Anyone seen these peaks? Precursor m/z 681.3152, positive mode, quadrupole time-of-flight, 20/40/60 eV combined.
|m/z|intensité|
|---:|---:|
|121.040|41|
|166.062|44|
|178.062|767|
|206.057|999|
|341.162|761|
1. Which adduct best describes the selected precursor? [2M+H]+
2. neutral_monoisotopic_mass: 340.1535
3. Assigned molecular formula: C18H20N4O3
4. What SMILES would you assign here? c1cc(C)c(NC(=O)Cn2c(=O)c(C#N)c(C)n(C)c2=O)c(CC)c1
